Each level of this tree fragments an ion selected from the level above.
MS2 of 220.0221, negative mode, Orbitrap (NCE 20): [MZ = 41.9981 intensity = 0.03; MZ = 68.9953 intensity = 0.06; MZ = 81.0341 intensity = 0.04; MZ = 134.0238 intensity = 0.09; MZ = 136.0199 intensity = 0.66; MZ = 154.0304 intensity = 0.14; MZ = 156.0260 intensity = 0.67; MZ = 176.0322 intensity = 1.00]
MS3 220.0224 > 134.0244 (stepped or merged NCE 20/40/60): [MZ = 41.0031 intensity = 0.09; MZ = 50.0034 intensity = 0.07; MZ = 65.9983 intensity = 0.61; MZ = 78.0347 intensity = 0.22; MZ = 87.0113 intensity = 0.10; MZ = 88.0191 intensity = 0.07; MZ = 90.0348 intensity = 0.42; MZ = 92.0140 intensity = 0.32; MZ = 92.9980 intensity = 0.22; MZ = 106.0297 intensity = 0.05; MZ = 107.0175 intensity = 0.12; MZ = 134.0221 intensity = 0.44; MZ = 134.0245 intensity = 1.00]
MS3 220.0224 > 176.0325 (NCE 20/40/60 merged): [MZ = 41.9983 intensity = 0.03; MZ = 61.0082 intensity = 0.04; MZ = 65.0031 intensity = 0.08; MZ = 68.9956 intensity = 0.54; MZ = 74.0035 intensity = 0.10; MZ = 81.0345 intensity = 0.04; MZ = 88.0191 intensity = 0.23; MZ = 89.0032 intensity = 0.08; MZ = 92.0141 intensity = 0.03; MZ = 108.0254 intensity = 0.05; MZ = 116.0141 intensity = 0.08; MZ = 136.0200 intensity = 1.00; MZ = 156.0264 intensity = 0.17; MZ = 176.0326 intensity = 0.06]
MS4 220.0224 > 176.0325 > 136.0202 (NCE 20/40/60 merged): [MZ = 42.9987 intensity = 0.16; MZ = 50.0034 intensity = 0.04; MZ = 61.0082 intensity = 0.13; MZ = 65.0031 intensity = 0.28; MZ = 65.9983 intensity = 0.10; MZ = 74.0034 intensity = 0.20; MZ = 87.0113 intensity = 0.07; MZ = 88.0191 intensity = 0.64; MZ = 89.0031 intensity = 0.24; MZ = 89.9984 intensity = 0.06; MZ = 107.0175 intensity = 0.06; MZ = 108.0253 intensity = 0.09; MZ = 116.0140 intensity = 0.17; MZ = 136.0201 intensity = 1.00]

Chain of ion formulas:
C8H5F3NO3- -(CHF3O)-> C7H4NO2-
C8H5F3NO3- -(CO2)-> C7H5F3NO- -(F2H2)-> C7H3FNO-
Adduct	[M-H]-
Formula	C8H6F3NO3
Smiles	OC(=O)c1cccn(CC(F)(F)F)c1=O
